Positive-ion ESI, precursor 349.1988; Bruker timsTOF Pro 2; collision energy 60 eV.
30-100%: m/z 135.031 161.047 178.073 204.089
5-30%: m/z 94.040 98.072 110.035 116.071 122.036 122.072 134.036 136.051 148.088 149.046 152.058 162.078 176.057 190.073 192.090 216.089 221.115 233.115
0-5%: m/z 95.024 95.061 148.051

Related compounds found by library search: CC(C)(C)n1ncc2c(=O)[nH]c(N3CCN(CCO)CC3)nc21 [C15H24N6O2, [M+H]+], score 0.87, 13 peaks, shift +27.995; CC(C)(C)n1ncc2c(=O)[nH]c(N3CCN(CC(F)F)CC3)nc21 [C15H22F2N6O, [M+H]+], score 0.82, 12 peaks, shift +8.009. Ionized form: [M+H]+. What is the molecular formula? C16H24N6O3. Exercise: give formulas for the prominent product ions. 204.089 C9H10N5O+, 192.090 C8H10N5O+, 190.073 C8H8N5O+, 178.073 C7H8N5O+, 176.057 C7H6N5O+, 161.047 C7H5N4O+, 135.031 C5H3N4O+, 116.071 C5H10NO2+. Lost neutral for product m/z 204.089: C7H15NO2. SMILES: COCC(=O)N1CCN(c2nc3c(cnn3C(C)(C)C)c(=O)[nH]2)CC1.
